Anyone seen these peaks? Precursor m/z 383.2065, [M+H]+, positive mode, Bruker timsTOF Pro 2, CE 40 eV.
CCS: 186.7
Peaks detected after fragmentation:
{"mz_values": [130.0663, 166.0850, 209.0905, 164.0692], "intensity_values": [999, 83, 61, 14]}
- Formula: C19H25F3N4O
- Structure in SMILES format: CCN(Cc1ccc2[nH]ccc2c1)C(=O)NC1CCN(CC(F)(F)F)CC1
- So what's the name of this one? 3-ethyl-3-[(1H-indol-5-yl)methyl]-1-[1-(2,2,2-trifluoroethyl)piperidin-4-yl]urea
